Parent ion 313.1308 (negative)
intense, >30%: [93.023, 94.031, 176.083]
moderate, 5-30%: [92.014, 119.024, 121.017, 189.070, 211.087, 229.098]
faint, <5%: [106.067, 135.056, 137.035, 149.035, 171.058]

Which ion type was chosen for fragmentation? [M-H]-
Formula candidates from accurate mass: C16H18N4O3 (+0.6 ppm), C11H21F3N4OS (-2.4 ppm), C11H27ClN4S2 (+4.8 ppm); 41 CHNOPSFCl formulas within 10 ppm
Which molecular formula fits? C16H18N4O3
Predicted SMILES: Cc1noc(C23CCCC2CN(C(=O)c2cccnc2O)C3)n1
Which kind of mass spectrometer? Bruker timsTOF Pro 2
CE: 60 eV
Collision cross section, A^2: 177.1
